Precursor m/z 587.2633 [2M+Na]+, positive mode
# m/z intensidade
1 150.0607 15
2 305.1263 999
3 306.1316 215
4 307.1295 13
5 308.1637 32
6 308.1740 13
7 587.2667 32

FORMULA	C17H18N2O2
INSTRUMENT	Bruker timsTOF Pro 2
COLLISION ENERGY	20 eV
CCS	240.2
